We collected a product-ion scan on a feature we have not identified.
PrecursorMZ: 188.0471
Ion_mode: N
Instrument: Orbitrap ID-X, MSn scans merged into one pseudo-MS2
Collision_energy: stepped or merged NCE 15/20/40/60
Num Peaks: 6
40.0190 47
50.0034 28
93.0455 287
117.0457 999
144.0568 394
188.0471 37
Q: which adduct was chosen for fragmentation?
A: [M-H]-
Q: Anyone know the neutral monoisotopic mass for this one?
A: 189.0538
Q: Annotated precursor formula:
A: C9H6N3O2-
Q: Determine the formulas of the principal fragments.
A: 144.0568 C8H6N3-
Q: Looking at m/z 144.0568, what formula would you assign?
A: C8H6N3-
Q: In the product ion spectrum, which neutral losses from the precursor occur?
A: CO2 (carbon dioxide) to 144.0568
Q: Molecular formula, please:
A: C9H7N3O2
Q: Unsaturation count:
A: 8
Q: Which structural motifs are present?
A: carboxylic acid; pyridine; pyrazole
Q: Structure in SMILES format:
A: O=C(O)c1cnn(-c2ccncc2)c1
